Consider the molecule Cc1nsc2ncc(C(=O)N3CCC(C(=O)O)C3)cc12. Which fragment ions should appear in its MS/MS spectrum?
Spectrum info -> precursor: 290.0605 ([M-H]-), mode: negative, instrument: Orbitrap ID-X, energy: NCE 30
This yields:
149.017 Th, 100
246.070 Th, 58
290.060 Th, 8
192.023 Th, 5
41.998 Th, 2
